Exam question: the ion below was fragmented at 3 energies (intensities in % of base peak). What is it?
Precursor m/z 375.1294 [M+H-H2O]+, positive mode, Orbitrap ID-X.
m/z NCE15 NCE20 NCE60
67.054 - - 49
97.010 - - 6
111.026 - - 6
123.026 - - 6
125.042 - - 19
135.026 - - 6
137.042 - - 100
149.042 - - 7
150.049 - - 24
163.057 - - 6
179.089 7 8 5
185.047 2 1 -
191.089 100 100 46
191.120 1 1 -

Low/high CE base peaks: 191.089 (C12H15S+) / 137.042 (C8H9S+).
- Product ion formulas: 191.089 C12H15S+; 150.049 C9H10S+; 137.042 C8H9S+; 125.042 C7H9S+; 67.054 C5H7+
- Chemical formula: C20H25ClN2O2S
- Best-matching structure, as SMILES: CC(O)c1ccc(C2(CNC(=O)NCc3ccc(Cl)cc3)CCCC2)s1
